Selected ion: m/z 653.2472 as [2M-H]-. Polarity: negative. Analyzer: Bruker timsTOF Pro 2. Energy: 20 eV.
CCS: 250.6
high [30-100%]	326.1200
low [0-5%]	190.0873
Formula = C19H18FNO3
Smiles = c1ccccc1C1CN(C(=O)Cc2ccc(F)cc2)CC1C(=O)O
Name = rac-(3R,4R)-1-[2-(4-fluorophenyl)acetyl]-4-phenylpyrrolidine-3-carboxylic acid
